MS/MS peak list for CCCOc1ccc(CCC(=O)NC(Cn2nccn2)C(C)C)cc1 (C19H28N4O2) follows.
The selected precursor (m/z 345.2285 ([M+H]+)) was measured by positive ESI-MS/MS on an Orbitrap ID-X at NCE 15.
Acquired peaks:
m/z;RA
345.2280;100.0
155.1290;93.0
276.1958;41.9
138.1024;14.4
149.0962;7.9
70.0399;3.5
327.2180;2.9
